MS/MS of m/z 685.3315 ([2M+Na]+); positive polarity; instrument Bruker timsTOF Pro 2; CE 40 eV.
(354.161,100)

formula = C15H23F2N3O3
